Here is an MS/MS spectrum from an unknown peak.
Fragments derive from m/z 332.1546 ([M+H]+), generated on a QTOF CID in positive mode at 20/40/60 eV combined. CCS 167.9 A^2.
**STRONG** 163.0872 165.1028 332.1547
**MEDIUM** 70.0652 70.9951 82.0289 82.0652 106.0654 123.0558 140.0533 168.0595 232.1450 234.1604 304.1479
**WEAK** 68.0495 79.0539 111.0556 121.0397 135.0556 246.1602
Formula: C16H21N5OS
Smiles: c1cnc(N2CCCC2)c(OC2CCN(Cc3csnn3)C2)c1
